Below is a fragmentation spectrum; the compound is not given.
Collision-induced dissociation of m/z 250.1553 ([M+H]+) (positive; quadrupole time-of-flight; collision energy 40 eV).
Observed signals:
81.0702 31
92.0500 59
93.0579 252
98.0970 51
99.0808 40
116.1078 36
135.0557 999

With [M+H]+ as the ion type, we get M = 250.1553 - 1.0073 = 249.1480.
5 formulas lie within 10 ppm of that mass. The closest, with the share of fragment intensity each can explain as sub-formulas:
C13H19N3O2 +1.2 ppm, 100%
C8H20ClN7 +4.6 ppm, 76%
C11H24NO3P -5.4 ppm, 79%
C12H24ClNO2 -6.2 ppm, 77%
Fragment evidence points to C13H19N3O2; deviation +1.2 ppm, 6 rings plus double bonds.
Product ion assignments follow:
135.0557 C7H7N2O+, loss of C6H13NO
116.1078 C6H14NO+, loss of C7H6N2O
99.0808 C6H11O+, loss of C7H9N3O
98.0970 C6H12N+, loss of C7H8N2O2
93.0579 C6H7N+, loss of C7H13N2O2
92.0500 C6H6N+, loss of C7H14N2O2
81.0702 C6H9+, loss of C7H11N3O2
Final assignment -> 2-(hydroxymethyl)-2-methyl-N-[(pyridin-3-yl)methyl]pyrrolidine-1-carboxamide, C13H19N3O2, CC1(CO)CCCN1C(=O)NCc1cccnc1
